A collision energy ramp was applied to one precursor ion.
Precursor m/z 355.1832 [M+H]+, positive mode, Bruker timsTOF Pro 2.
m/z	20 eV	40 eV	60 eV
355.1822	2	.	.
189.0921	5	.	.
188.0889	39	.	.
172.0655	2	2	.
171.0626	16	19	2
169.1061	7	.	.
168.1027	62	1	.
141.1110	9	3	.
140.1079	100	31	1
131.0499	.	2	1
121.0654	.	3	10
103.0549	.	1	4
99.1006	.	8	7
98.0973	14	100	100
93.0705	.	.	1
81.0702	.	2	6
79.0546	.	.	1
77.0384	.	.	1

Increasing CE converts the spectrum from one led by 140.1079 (C8H14NO+) to one led by 98.0973 (C6H12N+).
What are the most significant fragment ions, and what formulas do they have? 188.0889 C9H12F2NO+, 171.0626 C9H9F2O+, 140.1079 C8H14NO+, 98.0973 C6H12N+
Anyone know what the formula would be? C18H24F2N2O3
Any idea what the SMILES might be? CC(=O)NC1(C(=O)NCCc2ccc(OC(F)F)cc2)CCCCC1
State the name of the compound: N-{2-[4-(difluoromethoxy)phenyl]ethyl}-1-acetamidocyclohexane-1-carboxamide
